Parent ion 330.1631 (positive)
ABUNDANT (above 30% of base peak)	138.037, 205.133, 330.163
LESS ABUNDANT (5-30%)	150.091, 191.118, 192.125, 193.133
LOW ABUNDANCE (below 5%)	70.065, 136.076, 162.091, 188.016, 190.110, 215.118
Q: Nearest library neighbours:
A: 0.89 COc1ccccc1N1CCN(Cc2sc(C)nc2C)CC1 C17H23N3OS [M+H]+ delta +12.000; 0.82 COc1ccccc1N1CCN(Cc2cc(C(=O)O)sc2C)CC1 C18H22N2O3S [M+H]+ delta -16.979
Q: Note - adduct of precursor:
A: [M+H]+
Q: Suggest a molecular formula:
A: C18H23N3OS
Q: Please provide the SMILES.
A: COc1ccccc1N1CCN(Cc2nc3c(s2)CCC3)CC1
Q: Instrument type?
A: Orbitrap ID-X
Q: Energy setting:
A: 30% (normalized)
